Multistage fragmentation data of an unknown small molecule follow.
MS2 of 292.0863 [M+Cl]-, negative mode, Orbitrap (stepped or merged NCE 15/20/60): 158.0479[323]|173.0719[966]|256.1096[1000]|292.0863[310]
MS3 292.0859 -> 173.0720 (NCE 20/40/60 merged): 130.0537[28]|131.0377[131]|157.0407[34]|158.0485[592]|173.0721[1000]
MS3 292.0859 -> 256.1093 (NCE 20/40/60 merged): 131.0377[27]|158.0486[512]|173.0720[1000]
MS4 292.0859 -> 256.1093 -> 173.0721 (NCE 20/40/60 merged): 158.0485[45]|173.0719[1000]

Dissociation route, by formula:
C14H15ClN3O2- -(C4H6ClNO)-> C10H9N2O-
C14H15ClN3O2- -(ClH)-> C14H14N3O2- -(C4H5NO)-> C10H9N2O-
- What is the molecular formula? C14H15N3O2
- Candidate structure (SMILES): Cn1c(=O)ccc2ccc(NC(=O)NC3CC3)cc21
